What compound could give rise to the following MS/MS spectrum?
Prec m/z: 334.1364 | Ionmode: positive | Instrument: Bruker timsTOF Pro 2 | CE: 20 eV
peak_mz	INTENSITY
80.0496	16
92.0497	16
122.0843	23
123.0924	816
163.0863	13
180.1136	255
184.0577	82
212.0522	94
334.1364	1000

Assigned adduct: [M+H]+. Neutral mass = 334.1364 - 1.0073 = 333.1291 Da.
53 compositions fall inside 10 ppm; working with C17H17F2N3O2 (+0.7 ppm; RDBE 10).
Here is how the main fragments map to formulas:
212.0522 C10H8F2NO2+, loss of C7H10N2
184.0577 C9H8F2NO+, loss of C8H10N2O
180.1136 C9H14N3O+, loss of C8H4F2O
Output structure CN(Cc1ccncc1)C(=O)CNC(=O)Cc1ccc(F)c(F)c1, formula C17H17F2N3O2.
